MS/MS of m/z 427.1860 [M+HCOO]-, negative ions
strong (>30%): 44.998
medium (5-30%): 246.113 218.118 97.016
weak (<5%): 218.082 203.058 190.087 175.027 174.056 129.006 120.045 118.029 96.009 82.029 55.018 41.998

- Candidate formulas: C15H31FN4O2S2 (+1.4 ppm), C12H24F2N8O4 (-2.8 ppm), C22H26N2O4 (-3.8 ppm); 37 CHNOPSFCl formulas within 5 ppm
- Which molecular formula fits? C22H26N2O4
- SMILES: O=C1CC(C(=O)NCc2ccc(OCCC)cc2)CN1c1ccc(OC)cc1
- Instrument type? Orbitrap ID-X
- Which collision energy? NCE 60%
